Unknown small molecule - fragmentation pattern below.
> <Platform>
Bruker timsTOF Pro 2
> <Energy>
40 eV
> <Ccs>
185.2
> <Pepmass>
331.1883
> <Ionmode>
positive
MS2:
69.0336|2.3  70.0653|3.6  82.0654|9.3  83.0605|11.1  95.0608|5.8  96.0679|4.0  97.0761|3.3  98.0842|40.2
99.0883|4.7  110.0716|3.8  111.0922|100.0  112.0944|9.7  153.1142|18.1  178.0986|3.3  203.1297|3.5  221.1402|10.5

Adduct [M+H]+ -> M = 331.1883 - 1.0073 = 330.1810 Da
Tolerance 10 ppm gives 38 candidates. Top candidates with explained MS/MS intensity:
C13H23FN6O3 -1.6 ppm, 94%
C16H22N6O2 +1.8 ppm, 94%
C15H26N2O6 +5.9 ppm, 94%
In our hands C16H22N6O2 and C15H26N2O6 covered the product ions equally; we went with C16H22N6O2 (+1.8 ppm, RDBE 9).
Fragment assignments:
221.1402 C11H17N4O+, loss of C5H6N2O
153.1142 C7H13N4+, loss of C9H10N2O2
111.0922 C6H11N2+, loss of C10H12N4O2
110.0716 C5H8N3+, loss of C11H15N3O2
98.0842 C5H10N2+, loss of C11H13N4O2
96.0679 C5H8N2+, loss of C11H15N4O2
95.0608 C5H7N2+, loss of C11H16N4O2
83.0605 C4H7N2+, loss of C12H16N4O2
82.0654 C5H8N+, loss of C11H15N5O2
Hit: 1,4-bis[(5-cyclopropyl-1,2,4-oxadiazol-3-yl)methyl]piperazine, C16H22N6O2, C1CC1c1nc(CN2CCN(Cc3noc(C4CC4)n3)CC2)no1
